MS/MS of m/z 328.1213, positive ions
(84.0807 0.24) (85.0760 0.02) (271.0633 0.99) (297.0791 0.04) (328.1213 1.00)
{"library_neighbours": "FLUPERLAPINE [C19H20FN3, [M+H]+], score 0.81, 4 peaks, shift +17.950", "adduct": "[M+H]+", "formula": "C18H18ClN3O", "fragments": "297.0791 C17H14ClN2O+; 271.0633 C15H12ClN2O+; 84.0807 C5H10N+", "smiles": "CN1CCN(C2=Nc3ccccc3Oc3ccc(Cl)cc32)CC1", "name": "loxapine", "instrument": "Orbitrap ID-X", "collision_energy": "20% (normalized)"}
